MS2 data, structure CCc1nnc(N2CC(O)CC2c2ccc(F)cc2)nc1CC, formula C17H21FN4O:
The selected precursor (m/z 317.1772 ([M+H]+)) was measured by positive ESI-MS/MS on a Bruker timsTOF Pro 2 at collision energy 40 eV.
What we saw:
(317.1765 0.04) C17H22FN4O+; (299.1660 0.06) C17H20FN4+; (221.1406 0.04) C11H17N4O+; (203.1292 0.05) C11H15N4+; (195.1246 1.00) C9H15N4O+; (189.0820 0.04); (172.0563 0.05); (167.1286 0.04) C8H15N4+;
(166.1217 0.05); (162.0717 0.04) C10H9FN+; (153.1140 0.09) C7H13N4+; (147.0608 0.09) C10H8F+; (135.0795 0.04) C9H11O+; (120.0558 0.04) C6H6N3+; (85.0398 0.04); (80.0372 0.47)
